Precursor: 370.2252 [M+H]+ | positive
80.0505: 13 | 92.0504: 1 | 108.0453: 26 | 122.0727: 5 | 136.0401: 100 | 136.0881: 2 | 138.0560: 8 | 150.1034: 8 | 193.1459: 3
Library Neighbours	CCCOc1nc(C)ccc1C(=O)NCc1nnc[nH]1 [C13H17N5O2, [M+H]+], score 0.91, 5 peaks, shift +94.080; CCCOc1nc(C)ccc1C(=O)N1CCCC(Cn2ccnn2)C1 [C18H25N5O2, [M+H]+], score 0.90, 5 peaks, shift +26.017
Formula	C20H27N5O2
Smiles	CCCOc1nc(C)ccc1C(=O)N1CCCN(c2ccc(C)nn2)CC1
Instrument	Bruker timsTOF Pro 2
Collision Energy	60 eV
Ccs	185.0
